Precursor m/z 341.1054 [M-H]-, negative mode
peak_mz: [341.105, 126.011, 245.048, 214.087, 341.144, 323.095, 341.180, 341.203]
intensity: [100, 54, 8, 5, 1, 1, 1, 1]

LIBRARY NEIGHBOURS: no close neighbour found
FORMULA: C19H19ClN2O2
FRAGMENTS: 245.048 C13H10ClN2O-, 214.087 C13H12NO2-, 126.011 C6H5ClN-
RDBE: 11
SMILES: O=C(Nc1ccc(Cl)cc1)c1ccccc1NC(=O)C1CCCC1
INSTRUMENT: Orbitrap ID-X
COLLISION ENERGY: NCE 20
